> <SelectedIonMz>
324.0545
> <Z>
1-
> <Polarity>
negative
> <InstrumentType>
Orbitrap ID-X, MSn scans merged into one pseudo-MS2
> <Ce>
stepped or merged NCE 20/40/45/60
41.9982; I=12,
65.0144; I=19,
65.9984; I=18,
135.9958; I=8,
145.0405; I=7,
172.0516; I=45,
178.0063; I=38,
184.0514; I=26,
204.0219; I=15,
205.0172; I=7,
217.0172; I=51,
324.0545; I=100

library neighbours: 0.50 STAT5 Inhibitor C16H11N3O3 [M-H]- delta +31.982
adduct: [M-H]-
neutral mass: 325.0618
formula: C17H12ClN3O2
diagnostic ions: 41.9982 = cyanate
rdbe: 13
smiles: O=C(NN=Cc1ccc(-c2ccc(Cl)cc2)o1)c1cccnc1
